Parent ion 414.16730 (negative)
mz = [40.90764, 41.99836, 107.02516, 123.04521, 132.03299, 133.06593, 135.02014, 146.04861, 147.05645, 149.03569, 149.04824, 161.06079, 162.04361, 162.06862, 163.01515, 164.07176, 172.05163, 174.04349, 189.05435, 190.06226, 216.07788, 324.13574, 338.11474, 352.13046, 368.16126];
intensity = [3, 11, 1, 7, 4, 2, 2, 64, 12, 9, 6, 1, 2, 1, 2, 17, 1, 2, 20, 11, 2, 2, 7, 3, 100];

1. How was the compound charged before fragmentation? [M+HCOO]-
2. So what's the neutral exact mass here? 369.1689
3. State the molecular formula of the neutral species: C20H23N3O4
4. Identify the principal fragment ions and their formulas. 368.16126 C20H22N3O4-, 190.06226 C9H8N3O2-, 189.05435 C9H7N3O2-, 147.05645 C8H7N2O-, 146.04861 C8H6N2O-
5. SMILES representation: COc1cc(C)c(C(C)NC(=O)c2ccc3[nH]c(=O)n(C)c3c2)cc1OC
6. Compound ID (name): N-[1-(4,5-dimethoxy-2-methylphenyl)ethyl]-3-methyl-2-oxo-2,3-dihydro-1H-1,3-benzodiazole-5-carboxamide
7. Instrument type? Orbitrap ID-X, MSn scans merged into one pseudo-MS2
8. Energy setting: stepped or merged NCE 15/20/40/60
